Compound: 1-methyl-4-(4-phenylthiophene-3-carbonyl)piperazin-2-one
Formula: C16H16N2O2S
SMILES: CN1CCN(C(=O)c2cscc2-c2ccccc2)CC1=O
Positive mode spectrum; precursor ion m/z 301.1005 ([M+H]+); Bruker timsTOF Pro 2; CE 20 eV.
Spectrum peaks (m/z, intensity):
> 187.0220; 100
> 230.0636; 2
> 244.0796; 7
> 301.1013; 16
CCS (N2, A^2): 166.6
